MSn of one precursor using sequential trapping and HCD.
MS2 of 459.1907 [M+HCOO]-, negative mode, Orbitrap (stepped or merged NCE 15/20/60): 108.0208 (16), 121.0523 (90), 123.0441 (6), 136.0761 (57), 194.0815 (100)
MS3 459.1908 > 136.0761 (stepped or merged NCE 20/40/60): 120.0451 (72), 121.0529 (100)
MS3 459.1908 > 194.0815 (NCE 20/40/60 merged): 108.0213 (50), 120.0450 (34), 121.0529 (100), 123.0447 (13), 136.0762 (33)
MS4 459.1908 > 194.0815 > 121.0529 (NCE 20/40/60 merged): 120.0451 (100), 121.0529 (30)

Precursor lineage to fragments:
C27H27N2O5- -(C19H17NO4)-> C8H10NO-
C27H27N2O5- -(C17H15NO2)-> C10H12NO3-
FORMULA	C26H26N2O3
SMILES	COc1ccc(OCC(=O)N(C)C(c2ccc(C)cc2)c2c[nH]c3ccccc23)cc1
